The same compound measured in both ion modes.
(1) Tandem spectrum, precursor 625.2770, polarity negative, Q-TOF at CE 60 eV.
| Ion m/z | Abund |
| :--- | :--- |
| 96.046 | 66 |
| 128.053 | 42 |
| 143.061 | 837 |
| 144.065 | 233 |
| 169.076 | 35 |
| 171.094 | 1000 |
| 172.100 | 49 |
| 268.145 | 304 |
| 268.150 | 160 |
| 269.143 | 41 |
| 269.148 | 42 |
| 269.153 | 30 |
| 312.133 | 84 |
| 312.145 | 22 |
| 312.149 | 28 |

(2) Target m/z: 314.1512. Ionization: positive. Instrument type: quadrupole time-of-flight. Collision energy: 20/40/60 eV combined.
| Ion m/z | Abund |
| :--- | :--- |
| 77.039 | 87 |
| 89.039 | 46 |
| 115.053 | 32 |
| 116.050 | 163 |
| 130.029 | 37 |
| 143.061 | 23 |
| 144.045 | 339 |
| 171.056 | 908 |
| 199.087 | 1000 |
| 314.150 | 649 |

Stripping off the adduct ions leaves 313.1421 from 625.2770 as [2M-H]-; 313.1439 from 314.1512 as [M+H]+.
Q: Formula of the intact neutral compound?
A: C17H19N3O3
Q: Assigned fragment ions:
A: from the [M+H]+ precursor, 199.087 C12H11N2O+, 171.056 C10H7N2O+, 77.039 C6H5+
Q: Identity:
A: 1-(1-ethyl-5-phenyl-1H-pyrazole-4-carbonyl)-3-methylazetidine-3-carboxylic acid
Q: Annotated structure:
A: c1(C(=O)N2CC(C)(C(=O)O)C2)cnn(CC)c1-c1ccccc1
